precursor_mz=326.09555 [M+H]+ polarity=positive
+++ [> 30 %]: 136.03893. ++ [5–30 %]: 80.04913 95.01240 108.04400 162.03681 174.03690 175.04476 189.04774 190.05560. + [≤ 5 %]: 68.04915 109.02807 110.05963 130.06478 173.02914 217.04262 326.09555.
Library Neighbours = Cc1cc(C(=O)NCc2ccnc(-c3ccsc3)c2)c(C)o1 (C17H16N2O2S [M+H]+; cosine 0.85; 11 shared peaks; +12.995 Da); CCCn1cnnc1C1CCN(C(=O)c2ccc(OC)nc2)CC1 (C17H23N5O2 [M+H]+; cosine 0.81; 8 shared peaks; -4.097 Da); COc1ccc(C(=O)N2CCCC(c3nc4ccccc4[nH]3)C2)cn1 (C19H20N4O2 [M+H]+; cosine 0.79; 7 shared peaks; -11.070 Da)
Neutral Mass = 325.0885
Formula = C17H15N3O2S
Precursor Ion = C17H16N3O2S+
Fragments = 175.04476 C10H9NS+; 162.03681 C9H8NS+; 136.03893 C7H6NO2+
Smiles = COc1ccc(C(=O)NCc2ccnc(-c3cccs3)c2)cn1
Instrument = Orbitrap ID-X
Collision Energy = NCE 60
